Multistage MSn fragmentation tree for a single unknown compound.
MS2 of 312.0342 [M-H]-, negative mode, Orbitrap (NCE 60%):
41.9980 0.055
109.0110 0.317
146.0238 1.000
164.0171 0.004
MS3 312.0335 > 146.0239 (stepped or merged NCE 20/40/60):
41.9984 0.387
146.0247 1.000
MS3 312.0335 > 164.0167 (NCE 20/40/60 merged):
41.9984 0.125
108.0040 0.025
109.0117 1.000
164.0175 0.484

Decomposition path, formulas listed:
C16H10NO4S- -(C8H6O2S)-> C8H4NO2-
C16H10NO4S- -(C8H4O3)-> C8H6NOS-
- Write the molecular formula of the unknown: C16H11NO4S
- Putative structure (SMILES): O=C(O)c1ccccc1SCN1C(=O)c2ccccc2C1=O
